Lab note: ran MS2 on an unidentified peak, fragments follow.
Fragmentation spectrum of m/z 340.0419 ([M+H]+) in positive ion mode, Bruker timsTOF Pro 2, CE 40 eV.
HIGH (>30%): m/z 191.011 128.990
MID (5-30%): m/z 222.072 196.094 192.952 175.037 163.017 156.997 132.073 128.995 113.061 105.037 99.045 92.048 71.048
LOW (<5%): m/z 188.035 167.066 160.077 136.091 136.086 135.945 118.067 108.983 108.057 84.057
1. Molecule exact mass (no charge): 339.0343
2. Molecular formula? C12H15ClFNO5S
3. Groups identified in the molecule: ester; alcohol; methoxy; sulfonamide; benzene ring; aryl fluoride; aryl chloride
4. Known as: methyl 3-(3-chloro-2-fluorobenzenesulfonamido)-2-hydroxy-3-methylbutanoate
5. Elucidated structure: COC(=O)C(O)C(C)(C)NS(=O)(=O)c1cccc(Cl)c1F
